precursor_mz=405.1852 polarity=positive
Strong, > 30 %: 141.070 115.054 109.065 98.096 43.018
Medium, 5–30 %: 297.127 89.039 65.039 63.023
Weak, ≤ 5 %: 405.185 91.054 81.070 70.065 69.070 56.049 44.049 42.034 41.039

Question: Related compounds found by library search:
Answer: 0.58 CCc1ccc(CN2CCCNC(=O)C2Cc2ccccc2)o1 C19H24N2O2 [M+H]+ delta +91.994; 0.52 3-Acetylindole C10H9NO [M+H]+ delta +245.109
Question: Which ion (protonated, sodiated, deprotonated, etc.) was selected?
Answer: [M+H]+
Question: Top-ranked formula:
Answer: C21H28N2O4S
Question: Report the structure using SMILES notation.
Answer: O=S(=O)(NCC1CCN(Cc2cc(C)oc2C)CC1)c1cccc(C(C)=O)c1
Question: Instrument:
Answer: Orbitrap ID-X, MSn scans merged into one pseudo-MS2
Question: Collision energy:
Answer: NCE 20/30/40/60 merged
